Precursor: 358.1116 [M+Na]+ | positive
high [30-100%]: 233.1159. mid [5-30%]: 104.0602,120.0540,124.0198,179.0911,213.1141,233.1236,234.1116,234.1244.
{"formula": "C15H18FN5OS", "fragments": "234.1116 C9H14FN5Na+; 233.1159 C10H15FN4Na+", "smiles": "c1ccc(N2CC(F)CC2CN(C)C(=O)Nc2ccsc2)nn1", "instrument": "Bruker timsTOF Pro 2", "collision_energy": "40 eV", "ccs": "182.3"}
